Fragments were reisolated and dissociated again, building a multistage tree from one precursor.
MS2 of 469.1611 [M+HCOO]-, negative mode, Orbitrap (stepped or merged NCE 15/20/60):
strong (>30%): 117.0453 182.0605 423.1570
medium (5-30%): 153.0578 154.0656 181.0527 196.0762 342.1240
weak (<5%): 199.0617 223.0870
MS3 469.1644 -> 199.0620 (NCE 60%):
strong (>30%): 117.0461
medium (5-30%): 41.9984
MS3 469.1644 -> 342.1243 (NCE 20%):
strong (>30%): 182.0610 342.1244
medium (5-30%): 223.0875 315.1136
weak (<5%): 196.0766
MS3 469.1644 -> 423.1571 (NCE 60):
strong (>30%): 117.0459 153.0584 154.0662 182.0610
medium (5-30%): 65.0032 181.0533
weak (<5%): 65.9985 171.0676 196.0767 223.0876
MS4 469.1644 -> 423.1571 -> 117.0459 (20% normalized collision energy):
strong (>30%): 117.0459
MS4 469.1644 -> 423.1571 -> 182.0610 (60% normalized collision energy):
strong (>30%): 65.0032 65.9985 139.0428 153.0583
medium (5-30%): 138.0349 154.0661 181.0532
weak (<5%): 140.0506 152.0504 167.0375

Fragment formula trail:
C25H21N6O4- -(C15H14N2O3)-> C10H7N4O-
C25H21N6O4- -(CH2O2)-> C24H19N6O2- -(C17H14N4O2)-> C7H5N2-
Q: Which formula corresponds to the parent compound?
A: C24H20N6O2
Q: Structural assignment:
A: Cc1ccc(-c2cc(C(=O)NCc3nncn3-c3ccccc3)c3c(C)noc3n2)cc1
